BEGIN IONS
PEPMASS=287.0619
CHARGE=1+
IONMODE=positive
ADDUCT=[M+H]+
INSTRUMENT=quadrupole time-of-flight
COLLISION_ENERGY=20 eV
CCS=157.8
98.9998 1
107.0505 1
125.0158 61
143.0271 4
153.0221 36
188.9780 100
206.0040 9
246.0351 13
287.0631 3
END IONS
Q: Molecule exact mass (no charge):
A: 286.0543
Q: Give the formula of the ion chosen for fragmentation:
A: C12H16ClN2O2S+
Q: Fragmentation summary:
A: 246.0351 C10H13ClNO2S+; 188.9780 C7H6ClO2S+; 125.0158 C7H6Cl+
Q: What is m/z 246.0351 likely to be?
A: C10H13ClNO2S+
Q: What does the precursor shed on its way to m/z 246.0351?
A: C2H3N
Q: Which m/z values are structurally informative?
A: 125.0158 = chlorobenzyl
Q: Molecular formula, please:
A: C12H15ClN2O2S
Q: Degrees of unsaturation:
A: 6
Q: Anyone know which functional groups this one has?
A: nitrile; sulfonamide; benzene ring; aryl chloride
Q: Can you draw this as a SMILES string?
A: c1cc(C)cc(S(=O)(=O)NC(CC)CC#N)c1Cl
